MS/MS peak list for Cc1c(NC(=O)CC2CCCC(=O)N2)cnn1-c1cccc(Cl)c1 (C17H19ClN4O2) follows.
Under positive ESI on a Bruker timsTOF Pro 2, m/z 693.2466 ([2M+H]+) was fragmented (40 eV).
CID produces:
mass & height % \\
347.1273 & 100 \\
171.0920 & 38 \\
208.0640 & 10 \\
98.0594 & 2 \\
CCS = 262.8
